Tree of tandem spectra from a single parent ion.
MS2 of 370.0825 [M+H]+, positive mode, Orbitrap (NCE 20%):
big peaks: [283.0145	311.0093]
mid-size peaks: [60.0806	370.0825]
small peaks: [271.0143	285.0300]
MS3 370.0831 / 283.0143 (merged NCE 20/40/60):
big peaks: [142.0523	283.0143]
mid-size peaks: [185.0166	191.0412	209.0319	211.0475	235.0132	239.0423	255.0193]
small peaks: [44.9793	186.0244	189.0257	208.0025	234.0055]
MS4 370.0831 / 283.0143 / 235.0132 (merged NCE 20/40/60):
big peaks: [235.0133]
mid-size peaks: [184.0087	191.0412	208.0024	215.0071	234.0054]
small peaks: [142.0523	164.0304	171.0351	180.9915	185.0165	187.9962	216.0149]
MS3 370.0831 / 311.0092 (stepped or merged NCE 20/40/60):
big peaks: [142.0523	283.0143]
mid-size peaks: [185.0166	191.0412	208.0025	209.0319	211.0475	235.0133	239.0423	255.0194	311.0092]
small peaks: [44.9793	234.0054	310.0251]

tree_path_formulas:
C16H15F3N3O2S+, minus C4H9NO gives C12H6F3N2OS+, minus CHFO gives C11H5F2N2S+
C16H15F3N3O2S+, minus C3H9N gives C13H6F3N2O2S+
Predicted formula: C16H14F3N3O2S
Propose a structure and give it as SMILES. CCCNC(=O)CSc1nc(-c2ccco2)cc(C(F)(F)F)c1C#N
